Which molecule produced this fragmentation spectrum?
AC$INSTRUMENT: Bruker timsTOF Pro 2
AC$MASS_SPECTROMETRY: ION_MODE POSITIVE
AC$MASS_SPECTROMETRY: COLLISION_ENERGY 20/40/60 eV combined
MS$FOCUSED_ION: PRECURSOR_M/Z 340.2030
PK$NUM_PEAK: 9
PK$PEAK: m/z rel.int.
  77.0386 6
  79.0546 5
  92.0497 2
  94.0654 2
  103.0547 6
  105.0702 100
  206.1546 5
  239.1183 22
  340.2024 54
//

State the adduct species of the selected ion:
[M+H]+
Composition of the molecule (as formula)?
C20H25N3O2
Compound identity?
1-[(2-methylphenyl)methyl]-3-[(oxolan-2-yl)methyl]-1-[(pyridin-3-yl)methyl]urea
Any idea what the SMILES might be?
Cc1ccccc1CN(Cc1cccnc1)C(=O)NCC1CCCO1
